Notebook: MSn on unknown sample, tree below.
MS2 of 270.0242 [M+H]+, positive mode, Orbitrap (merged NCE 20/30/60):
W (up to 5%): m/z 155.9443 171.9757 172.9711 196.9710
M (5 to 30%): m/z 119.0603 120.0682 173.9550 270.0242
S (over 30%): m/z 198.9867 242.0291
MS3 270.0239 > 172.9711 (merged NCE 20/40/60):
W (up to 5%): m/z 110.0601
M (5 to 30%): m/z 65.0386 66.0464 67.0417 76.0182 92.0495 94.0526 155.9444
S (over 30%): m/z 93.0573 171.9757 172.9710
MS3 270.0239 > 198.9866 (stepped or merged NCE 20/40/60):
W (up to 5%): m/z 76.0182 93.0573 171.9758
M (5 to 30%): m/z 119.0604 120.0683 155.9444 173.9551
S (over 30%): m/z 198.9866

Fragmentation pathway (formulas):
C10H13BrN3O+ -(C5H7NO)-> C5H6BrN2+
C10H13BrN3O+ -(C3H5NO)-> C7H8BrN2+
- Which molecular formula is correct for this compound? C10H12BrN3O
- Structure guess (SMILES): CC1C(=O)NCCN1c1ccc(Br)cn1
